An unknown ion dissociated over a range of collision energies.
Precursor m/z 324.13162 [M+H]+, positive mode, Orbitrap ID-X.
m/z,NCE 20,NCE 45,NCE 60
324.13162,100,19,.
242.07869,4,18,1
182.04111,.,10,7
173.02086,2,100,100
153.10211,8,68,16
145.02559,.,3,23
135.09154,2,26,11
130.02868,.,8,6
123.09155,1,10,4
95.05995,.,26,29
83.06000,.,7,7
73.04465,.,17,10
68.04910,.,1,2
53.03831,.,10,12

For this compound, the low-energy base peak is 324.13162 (C16H17F3N3O+) and the high-energy base peak is 173.02086 (C8H4F3O+).
- Give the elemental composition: C16H16F3N3O
- Structural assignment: Cc1cnn(CC2CN(C(=O)c3ccccc3C(F)(F)F)C2)c1
